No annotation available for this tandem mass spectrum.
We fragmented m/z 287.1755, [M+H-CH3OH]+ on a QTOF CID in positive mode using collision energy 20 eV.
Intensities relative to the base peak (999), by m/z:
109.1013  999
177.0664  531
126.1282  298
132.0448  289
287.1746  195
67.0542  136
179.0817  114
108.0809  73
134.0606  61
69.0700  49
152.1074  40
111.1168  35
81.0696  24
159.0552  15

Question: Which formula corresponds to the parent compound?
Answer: C18H26N2O3
Question: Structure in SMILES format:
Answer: CCC1CCCC(NC(=O)C(=O)Nc2cccc(COC)c2)C1
Question: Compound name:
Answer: N-(3-ethylcyclohexyl)-N'-[3-(methoxymethyl)phenyl]ethanediamide
